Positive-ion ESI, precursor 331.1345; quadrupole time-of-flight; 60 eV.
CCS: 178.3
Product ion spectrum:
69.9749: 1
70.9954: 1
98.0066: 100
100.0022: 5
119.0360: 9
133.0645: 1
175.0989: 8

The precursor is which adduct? [M+H]+
Monoisotopic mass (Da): 330.1263
PRECURSOR_FORMULA: C15H19N6OS+
Dominant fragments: 175.0989 C9H11N4+; 119.0360 C5H3N4+; 98.0066 C4H4NS+
Looking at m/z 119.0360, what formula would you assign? C5H3N4+
Which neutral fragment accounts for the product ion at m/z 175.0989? C6H8N2OS
What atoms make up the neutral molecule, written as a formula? C15H18N6OS
Count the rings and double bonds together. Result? 10
Detected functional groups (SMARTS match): amide; thiazole; pyrimidine
Annotation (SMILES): CN(Cc1nccs1)C(=O)c1cc(C(C)(C)C)n2ncnc2n1
